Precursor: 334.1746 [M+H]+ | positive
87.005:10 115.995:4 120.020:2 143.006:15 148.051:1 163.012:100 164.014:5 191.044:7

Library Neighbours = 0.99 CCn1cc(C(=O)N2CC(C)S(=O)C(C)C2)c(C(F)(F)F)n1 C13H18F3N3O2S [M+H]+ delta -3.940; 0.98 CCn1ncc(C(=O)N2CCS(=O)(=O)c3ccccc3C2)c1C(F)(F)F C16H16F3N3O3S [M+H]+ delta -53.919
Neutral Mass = 333.1664
Formula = C15H22F3N3O2
Fragments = 191.044 C7H6F3N2O+; 163.012 C5H2F3N2O+
Smiles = CCn1cc(C(=O)N2CCCOC(C(C)C)C2)c(C(F)(F)F)n1
Instrument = Bruker timsTOF Pro 2
Collision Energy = 60 eV
Ccs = 171.6
